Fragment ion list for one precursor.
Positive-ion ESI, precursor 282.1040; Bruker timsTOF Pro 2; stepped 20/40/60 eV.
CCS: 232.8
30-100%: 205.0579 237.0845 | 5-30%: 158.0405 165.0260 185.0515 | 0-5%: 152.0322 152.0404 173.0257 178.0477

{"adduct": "[M+H]+", "neutral_mass": "281.0976", "precursor_ion": "C13H14F2N3O2+", "formula": "C13H13F2N3O2", "rdbe": "8", "smiles": "NC(=O)C1CC(OC)CN1c1c(F)cc(C#N)cc1F"}
